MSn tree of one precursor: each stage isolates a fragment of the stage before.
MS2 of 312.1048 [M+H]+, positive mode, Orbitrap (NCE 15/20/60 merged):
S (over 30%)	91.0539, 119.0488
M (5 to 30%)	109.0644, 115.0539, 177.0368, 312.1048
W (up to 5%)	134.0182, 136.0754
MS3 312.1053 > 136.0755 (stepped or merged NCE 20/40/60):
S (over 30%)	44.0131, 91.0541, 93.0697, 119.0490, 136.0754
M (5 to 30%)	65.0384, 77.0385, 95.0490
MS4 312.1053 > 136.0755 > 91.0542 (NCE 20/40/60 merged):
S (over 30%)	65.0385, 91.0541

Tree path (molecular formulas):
C18H18NO2S+ -(C10H8OS)-> C8H10NO+ -(CH3NO)-> C7H7+
FORMULA	C18H17NO2S
SMILES	Cc1ccccc1C(=O)NCCc1ccc(-c2ccoc2)s1
